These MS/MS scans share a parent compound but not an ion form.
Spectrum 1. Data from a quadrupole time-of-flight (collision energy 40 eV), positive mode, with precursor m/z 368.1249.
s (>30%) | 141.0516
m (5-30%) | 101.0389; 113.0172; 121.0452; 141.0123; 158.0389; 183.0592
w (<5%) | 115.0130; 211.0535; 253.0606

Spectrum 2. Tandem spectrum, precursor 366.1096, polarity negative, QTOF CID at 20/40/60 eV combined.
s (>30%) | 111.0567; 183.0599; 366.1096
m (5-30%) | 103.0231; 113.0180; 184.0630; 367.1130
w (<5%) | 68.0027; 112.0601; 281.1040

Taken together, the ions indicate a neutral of 367.1176 from 368.1249 as [M+H]+, 367.1169 from 366.1096 as [M-H]-.
Formula: C17H19F2N3O2S
Fragments: from the [M+H]+ precursor, 141.0516 C8H7F2+, 121.0452 C8H6F+, 113.0172 C4H5N2S+, 101.0389 C8H5+
Smiles: CC(C)C(=O)Nc1nc(CC(=O)NC(C)c2ccc(F)cc2F)cs1
Name: N-[4-({[1-(2,4-difluorophenyl)ethyl]carbamoyl}methyl)-1,3-thiazol-2-yl]-2-methylpropanamide
